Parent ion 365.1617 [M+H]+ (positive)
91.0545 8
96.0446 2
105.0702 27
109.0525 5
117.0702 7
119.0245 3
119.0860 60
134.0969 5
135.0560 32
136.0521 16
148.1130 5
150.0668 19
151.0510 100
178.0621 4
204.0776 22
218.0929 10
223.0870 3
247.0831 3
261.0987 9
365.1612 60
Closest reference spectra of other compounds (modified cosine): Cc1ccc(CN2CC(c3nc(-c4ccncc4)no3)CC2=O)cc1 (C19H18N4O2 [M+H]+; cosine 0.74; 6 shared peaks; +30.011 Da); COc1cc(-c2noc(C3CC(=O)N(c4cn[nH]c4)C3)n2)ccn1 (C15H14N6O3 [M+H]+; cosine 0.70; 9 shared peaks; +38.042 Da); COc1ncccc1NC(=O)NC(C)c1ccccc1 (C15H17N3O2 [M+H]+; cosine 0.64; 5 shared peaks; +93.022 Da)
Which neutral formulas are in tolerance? C20H20N4O3 (+2.4 ppm), C12H24F4N4O2S (-3.3 ppm), C20H28O2S2 (+3.7 ppm); 81 CHNOPSFCl formulas within 10 ppm
Anyone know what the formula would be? C20H20N4O3
For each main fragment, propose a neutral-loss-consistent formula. 204.0776 C10H10N3O2+, 151.0510 C7H7N2O2+, 150.0668 C7H8N3O+, 119.0860 C9H11+, 105.0702 C8H9+
Which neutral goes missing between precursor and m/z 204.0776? C10H11NO
Functional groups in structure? lactam, methoxy, benzene ring, pyridine
Give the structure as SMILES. COc1cc(-c2noc(C3CC(=O)N(CCc4ccccc4)C3)n2)ccn1
MS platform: Bruker timsTOF Pro 2
Which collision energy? 40 eV
CCS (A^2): 183.7
